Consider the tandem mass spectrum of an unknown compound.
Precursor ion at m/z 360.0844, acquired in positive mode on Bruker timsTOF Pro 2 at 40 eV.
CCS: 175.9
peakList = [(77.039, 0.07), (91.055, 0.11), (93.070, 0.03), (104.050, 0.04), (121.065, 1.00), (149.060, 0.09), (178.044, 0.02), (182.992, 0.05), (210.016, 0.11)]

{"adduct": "[M+H]+", "neutral_mass": "359.0762", "precursor_ion": "C17H18N3O2S2+", "fragments": "210.016 C8H8N3S2+; 149.060 C9H9O2+; 121.065 C8H9O+; 91.055 C7H7+; 77.039 C6H5+", "diagnostic_ions": "91.055 = benzyl/tropylium, 77.039 = phenyl", "formula": "C17H17N3O2S2", "rdbe": "11", "groups": "ester, methoxy, thioether, benzene ring, thiophene", "smiles": "c1ccccc1C(Sc1nnc(-c2cccs2)n1CC)C(=O)OC"}
